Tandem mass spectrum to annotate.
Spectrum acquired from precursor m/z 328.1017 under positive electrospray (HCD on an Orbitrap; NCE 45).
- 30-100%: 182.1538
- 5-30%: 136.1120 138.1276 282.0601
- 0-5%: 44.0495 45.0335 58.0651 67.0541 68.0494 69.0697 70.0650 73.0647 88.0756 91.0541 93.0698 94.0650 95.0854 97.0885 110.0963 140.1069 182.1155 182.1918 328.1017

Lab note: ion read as [M+H]+, so M = 328.1017 - 1.0073 = 327.0944 Da.
Elemental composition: C14H22BrN3O, -0.6 ppm, RDBE 5.
Given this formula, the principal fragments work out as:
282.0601 C12H17BrN3+, loss of ethanol (C2H6O)
182.1538 C11H20NO+, loss of C3H3BrN2
138.1276 C9H16N+, loss of C5H7BrN2O
136.1120 C9H14N+, loss of C5H9BrN2O
67.0541 C5H7+, loss of C9H16BrN3O
45.0335 C2H5O+, loss of C12H18BrN3
Structural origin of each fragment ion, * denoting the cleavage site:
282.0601 *CCN1C2CCC1CC(n1cc(Br)cn1)C2
182.1538 *C1CC2CCC(C1)N2CCOCC
138.1276 *CCN1C2CCC1CC(*)C2
136.1120 *CCN1C2CCC1CC(*)C2
We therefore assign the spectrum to CCOCCN1C2CCC1CC(n1cc(Br)cn1)C2, a compound of formula C14H22BrN3O.
